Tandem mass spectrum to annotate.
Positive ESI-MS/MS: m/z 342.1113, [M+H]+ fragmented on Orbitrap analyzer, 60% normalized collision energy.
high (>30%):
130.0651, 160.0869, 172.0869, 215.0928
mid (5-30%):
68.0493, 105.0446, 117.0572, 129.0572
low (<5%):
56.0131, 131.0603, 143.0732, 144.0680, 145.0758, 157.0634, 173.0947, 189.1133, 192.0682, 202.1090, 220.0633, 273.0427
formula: C17H16ClN5O
groups: urea; benzene ring; pyridine; pyrazole; aryl chloride
smiles: Cn1nc(-c2ccccn2)cc1CNC(=O)Nc1ccccc1Cl
